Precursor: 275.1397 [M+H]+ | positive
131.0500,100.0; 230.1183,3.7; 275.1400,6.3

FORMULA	C15H18N2O3
FRAGMENTS	230.1183 C14H16NO2+, 131.0500 C9H7O+
GROUPS	amide, tertiary amine, benzene ring, morpholine, furan
SMILES	CC1OCCN(Cc2coc3ccccc23)C1C(N)=O
INSTRUMENT	Bruker timsTOF Pro 2
COLLISION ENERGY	20 eV
CCS	160.8
